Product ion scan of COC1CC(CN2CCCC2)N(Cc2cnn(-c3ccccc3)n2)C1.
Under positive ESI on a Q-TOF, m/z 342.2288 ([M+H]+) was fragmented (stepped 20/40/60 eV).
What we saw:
strong (>30%): 158.072 271.156 103.055 342.230
medium (5-30%): 77.039 230.117 239.130 113.084
weak (<5%): 98.061 97.065 215.093 131.061
